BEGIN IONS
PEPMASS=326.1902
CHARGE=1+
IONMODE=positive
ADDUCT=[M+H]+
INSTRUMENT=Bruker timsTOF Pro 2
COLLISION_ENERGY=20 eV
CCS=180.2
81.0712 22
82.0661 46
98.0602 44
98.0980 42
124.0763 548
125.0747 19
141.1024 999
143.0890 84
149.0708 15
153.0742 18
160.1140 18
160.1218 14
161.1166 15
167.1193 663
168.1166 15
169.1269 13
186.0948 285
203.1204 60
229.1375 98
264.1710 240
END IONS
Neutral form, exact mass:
325.1824
m/z 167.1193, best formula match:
C9H15N2O+
What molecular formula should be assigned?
C16H27N3O2S
What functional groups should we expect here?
urea, thioether
Best-matching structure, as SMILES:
CCSC1CCCC(NC(=O)NC(C)c2c(C)noc2C)C1
Structure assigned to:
3-[1-(3,5-dimethyl-1,2-oxazol-4-yl)ethyl]-1-[3-(ethylsulfanyl)cyclohexyl]urea
